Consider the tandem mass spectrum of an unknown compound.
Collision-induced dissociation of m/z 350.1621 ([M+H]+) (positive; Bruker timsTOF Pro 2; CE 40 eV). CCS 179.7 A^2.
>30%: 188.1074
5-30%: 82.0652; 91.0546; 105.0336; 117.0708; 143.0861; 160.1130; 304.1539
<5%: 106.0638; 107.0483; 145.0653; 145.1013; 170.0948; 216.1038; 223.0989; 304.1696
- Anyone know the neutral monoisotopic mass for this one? 349.1539
- Precursor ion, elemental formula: C19H20N5O2+
- What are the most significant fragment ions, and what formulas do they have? 188.1074 C12H14NO+, 91.0546 C7H7+, 82.0652 C5H8N+
- What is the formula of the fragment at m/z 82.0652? C5H8N+
- Which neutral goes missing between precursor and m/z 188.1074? C7H6N4O
- Any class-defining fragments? 91.0546 = benzyl/tropylium
- Which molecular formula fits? C19H19N5O2
- Degrees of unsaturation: 13
- Predicted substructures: amide, lactam, benzene ring, pyrazole, pyrimidine
- Exam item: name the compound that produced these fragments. 2-(2-oxopiperidin-1-yl)-2-phenyl-N-{pyrazolo[1,5-a]pyrimidin-7-yl}acetamide
- Can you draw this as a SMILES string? O=C(Nc1ccnc2ccnn12)C(c1ccccc1)N1CCCCC1=O
